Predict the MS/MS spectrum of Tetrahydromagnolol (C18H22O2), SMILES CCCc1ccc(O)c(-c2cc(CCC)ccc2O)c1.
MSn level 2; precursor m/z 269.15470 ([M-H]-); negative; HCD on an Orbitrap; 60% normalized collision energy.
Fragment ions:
{193.06499 <9> C14H9O- / 196.05212 <6> C13H8O2- / 211.07564 <3> C14H11O2- / 222.10414 <12> C16H14O- / 223.11218 <6> C16H15O- / 225.09122 <100> C15H13O2- / 239.10681 <19> C16H15O2- / 240.11475 <74> C16H16O2- / 249.12784 <3> / 251.14325 <10> C18H19O- / 269.15387 <16> C18H21O2-}
